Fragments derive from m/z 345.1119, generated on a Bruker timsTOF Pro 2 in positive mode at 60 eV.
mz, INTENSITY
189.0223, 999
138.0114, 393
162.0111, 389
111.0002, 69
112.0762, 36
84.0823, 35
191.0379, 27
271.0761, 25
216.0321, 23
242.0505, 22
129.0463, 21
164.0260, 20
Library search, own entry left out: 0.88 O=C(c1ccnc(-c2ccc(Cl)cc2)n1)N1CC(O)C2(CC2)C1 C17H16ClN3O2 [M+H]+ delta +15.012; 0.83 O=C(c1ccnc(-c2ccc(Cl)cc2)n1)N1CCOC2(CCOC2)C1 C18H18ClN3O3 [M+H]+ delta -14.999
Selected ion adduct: [M+H]+
Possible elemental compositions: C17H17ClN4O2 (+1.8 ppm), C9H18ClF5N4O2 (+2.3 ppm), C12H25O7PS (-3.6 ppm), C14H17FN2O7 (+7.7 ppm), C14H21ClN4O2S (-8.0 ppm); 93 CHNOPSFCl formulas within 10 ppm
MolecularFormula: C17H17ClN4O2
What's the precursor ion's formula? C17H18ClN4O2+
Main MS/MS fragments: 189.0223 C10H6ClN2+; 112.0762 C6H10NO+; 111.0002 C6H4Cl+; 84.0823 C5H10N+
Precursor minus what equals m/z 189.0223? C7H12N2O2
Structurally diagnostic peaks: 84.0823 = tetrahydropyridinium (piperidine type)
What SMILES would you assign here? CN1CC(NC(=O)c2ccnc(-c3ccc(Cl)cc3)n2)CCC1=O
